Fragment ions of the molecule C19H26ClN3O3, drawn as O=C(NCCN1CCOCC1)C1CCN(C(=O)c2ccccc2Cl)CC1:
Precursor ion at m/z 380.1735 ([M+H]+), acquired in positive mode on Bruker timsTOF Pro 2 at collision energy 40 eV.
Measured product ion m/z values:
S > 30 % at m/z 138.995 293.105.
M 5–30 % at m/z 114.092 138.092.
W ≤ 5 % at m/z 249.079 111.000.
CCS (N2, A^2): 180.3
